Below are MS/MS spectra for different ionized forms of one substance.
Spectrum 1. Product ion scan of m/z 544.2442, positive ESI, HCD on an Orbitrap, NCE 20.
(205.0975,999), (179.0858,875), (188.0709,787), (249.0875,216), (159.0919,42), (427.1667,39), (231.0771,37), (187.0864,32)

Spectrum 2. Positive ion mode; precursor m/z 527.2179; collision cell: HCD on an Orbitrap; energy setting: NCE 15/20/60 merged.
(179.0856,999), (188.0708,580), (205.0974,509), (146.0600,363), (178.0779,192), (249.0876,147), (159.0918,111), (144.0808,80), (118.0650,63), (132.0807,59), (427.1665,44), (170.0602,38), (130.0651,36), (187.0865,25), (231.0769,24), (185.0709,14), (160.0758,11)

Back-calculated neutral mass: 526.2104 from 544.2442 as [M+NH4]+; 526.2106 from 527.2179 as [M+H]+.
FORMULA	C31H30N2O6
FRAGMENTS	from the [M+H]+ precursor, 205.0974 C11H13N2O2+, 188.0708 C11H10NO2+, 179.0856 C14H11+, 178.0779 C14H10+, 146.0600 C9H8NO+
CLASS	Benzenoids > Fluorenes
SMILES	CC(C)(C)OC(=O)n1cc(CC(NC(=O)OCC2c3ccccc3-c3ccccc32)C(=O)O)c2ccccc21
